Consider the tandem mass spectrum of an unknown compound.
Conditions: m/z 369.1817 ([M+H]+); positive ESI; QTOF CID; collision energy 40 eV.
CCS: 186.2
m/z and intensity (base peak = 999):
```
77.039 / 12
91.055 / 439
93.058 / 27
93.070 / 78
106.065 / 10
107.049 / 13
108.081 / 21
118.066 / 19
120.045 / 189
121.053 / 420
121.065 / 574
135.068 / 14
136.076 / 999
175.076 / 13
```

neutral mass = 368.1736
diagnostic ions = 91.055 = benzyl/tropylium
formula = C21H24N2O4
rdbe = 11
smiles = COc1ccccc1CN(C)C(=O)C1CC(=O)N(c2ccccc2OC)C1
